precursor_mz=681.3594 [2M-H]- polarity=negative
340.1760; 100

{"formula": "C16H22F3N5", "fragments": "340.1760 C16H21F3N5-", "rdbe": "7", "smiles": "CCc1nn(C)cc1CN1CCCC(c2ncc(C(F)(F)F)[nH]2)C1", "instrument": "Bruker timsTOF Pro 2", "collision_energy": "60 eV"}
